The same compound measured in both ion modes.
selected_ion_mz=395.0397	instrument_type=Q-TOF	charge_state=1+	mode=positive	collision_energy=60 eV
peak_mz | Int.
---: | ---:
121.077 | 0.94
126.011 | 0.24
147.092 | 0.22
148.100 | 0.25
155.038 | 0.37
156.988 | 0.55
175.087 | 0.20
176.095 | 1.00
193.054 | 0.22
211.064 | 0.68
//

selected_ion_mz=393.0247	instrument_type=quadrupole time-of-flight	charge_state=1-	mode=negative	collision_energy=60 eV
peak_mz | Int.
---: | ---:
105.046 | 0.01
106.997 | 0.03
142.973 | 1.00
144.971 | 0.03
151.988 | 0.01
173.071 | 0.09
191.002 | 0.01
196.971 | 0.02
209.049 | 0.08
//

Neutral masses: 394.0324 from 395.0397 as [M+H]+; 394.0320 from 393.0247 as [M-H]-.
- What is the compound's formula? C18H16Cl2N2O2S
- Assign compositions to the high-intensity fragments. from the [M-H]- precursor, 209.049 C10H10ClN2O-, 173.071 C10H9N2O-, 142.973 C6H4ClS-
- Annotated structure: O=C(CSc1ccccc1Cl)Nc1cc(N2CCCC2=O)ccc1Cl
- Record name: N-[2-chloro-5-(2-oxopyrrolidin-1-yl)phenyl]-2-[(2-chlorophenyl)sulfanyl]acetamide
